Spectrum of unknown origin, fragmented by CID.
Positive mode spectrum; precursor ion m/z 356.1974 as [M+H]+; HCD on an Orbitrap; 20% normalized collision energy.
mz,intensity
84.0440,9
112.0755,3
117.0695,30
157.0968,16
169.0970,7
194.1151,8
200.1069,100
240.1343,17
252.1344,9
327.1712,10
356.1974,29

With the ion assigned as [M+H]+, the free molecule has mass 356.1974 - 1.0073 = 355.1901.
5 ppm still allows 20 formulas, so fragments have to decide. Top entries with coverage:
C13H25N9OS -0.4 ppm, 92%
C20H25N3O3 +1.5 ppm, 96%
C10H23F2N9O3 +2.6 ppm, 82%
C10H26FN9O2S -3.7 ppm, 82%
C14H26N7O2P +4.4 ppm, 91%
The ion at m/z 157.0968 discriminates the candidates: C20H25N3O3 gives C7H13N2O2+, while C13H25N9OS offers no subformula.
Of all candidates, C20H25N3O3 explains the product ions best (+1.5 ppm, RDBE 10).
How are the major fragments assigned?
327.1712 C19H23N2O3+, loss of CH3N
240.1343 C11H18N3O3+, loss of C9H8
200.1069 C13H14NO+, loss of C7H12N2O2
157.0968 C7H13N2O2+, loss of C13H13NO
117.0695 C9H9+, loss of C11H17N3O3
Explained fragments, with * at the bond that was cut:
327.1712 *C(=O)CCC(*)(C)C(=O)NC1CC(=O)N(C2CC2c2ccccc2)C1
240.1343 *N1CC(NC(=O)C2(C)CCC(=O)NC2)CC1=O
200.1069 *C1CC(=O)N(C2CC2c2ccccc2)C1
157.0968 *NC(=O)C1(C)CCC(=O)NC1
Formula C20H25N3O3 - structure CC1(C(=O)NC2CC(=O)N(C3CC3c3ccccc3)C2)CCC(=O)NC1.
A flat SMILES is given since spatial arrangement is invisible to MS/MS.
